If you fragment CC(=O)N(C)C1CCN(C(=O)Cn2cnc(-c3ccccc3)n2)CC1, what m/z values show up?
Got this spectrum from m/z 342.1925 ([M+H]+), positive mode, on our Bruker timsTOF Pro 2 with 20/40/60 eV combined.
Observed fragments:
HIGH, >30%: [342.1945 [C18H24N5O2+]]
MID, 5-30%: [300.1828 [C16H22N5O+] / 131.0613 [C8H7N2+] / 104.0505 [C7H6N+] / 269.1404 [C15H17N4O+] / 158.0722 [C9H8N3+] / 186.0670 [C10H8N3O+] / 82.0664 [C5H8N+] / 84.0822 [C5H10N+]]
LOW, <5%: [215.0933 [C11H11N4O+] / 217.1091 [C11H13N4O+]]
